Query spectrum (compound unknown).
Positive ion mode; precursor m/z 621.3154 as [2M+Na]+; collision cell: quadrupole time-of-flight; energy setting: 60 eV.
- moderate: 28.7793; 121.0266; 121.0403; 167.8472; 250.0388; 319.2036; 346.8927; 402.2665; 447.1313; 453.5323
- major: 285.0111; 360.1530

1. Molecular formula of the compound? C17H21N3O2
2. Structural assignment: C=CCC1(NC(=O)CNc2ccc(C#N)cc2)CCOCC1
